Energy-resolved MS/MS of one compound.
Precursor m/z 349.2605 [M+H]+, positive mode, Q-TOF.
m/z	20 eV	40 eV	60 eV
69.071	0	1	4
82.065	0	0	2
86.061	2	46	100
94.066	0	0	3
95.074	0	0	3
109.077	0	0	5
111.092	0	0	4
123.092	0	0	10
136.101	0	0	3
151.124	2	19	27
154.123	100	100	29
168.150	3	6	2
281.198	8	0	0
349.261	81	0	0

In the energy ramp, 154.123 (C9H16NO+) starts as the base peak and 86.061 (C4H8NO+) ends as it.
Best-fit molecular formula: C19H32N4O2
Structure, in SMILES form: Cc1nn(C)c(C)c1CC(C)NC(=O)C1COCCN1C1CCCC1
